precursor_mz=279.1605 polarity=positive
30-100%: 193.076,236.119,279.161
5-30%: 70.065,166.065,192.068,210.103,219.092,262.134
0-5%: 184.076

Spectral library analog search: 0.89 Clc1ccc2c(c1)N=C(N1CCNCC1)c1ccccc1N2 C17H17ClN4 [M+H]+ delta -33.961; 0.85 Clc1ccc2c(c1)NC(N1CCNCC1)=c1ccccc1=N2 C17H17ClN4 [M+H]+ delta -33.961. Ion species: [M+H]+. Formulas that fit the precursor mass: C17H18N4 (+0.3 ppm), C9H19F5N4 (+0.8 ppm), C14H27FS2 (-2.1 ppm), C9H22N6O2S (+2.6 ppm), C14H19FN4O (-3.8 ppm); 7 CHNOPSFCl formulas within 5 ppm. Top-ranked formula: C17H18N4. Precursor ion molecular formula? C17H19N4+. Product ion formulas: 236.119 C15H14N3+, 193.076 C13H9N2+, 192.068 C13H8N2+. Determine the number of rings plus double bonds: 11. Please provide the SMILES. c1ccc2c(c1)N=C(N1CCNCC1)c1ccccc1N2. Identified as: DREADD agonist 21. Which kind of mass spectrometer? Orbitrap ID-X. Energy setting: NCE 20/45/60 merged.
